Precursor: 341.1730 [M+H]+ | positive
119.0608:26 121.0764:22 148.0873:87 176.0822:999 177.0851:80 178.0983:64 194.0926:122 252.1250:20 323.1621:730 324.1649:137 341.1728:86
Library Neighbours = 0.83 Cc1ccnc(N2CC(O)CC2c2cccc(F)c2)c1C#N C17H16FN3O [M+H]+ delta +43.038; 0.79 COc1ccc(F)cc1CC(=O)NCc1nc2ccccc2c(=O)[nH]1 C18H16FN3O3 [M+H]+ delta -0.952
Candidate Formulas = C22H25FS (-1.1 ppm), C17H20N6O2 (+2.8 ppm), C16H30ClFO2S (+5.3 ppm), C18H25FO5 (-8.5 ppm), C15H19F3N6 (+10.0 ppm); 49 CHNOPSFCl formulas within 10 ppm
Formula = C17H20N6O2
Fragments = 323.1621 C17H19N6O+; 178.0983 C9H12N3O+; 176.0822 C9H10N3O+; 148.0873 C8H10N3+
Rdbe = 11
Groups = amide, lactam, pyridine, piperazine, pyrazole
Smiles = O=C1CN(c2ccnc(C(=O)Nc3cc4n(n3)CCCC4)c2)CCN1
Instrument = Bruker timsTOF Pro 2
Collision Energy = 40 eV
Ccs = 189.8
